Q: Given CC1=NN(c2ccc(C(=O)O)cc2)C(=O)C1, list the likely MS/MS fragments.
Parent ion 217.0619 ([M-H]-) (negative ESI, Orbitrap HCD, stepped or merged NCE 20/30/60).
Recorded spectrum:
over 30%: 92.0501 [C6H6N-], 173.0717 [C10H9N2O-], 217.0614 [C11H9N2O3-] | 5 to 30%: 65.9980 [C3NO-] | up to 5%: 41.0029 [C2HO-], 41.9982 [CNO-], 136.0402 [C7H6NO2-], 156.0454 [C10H6NO-]
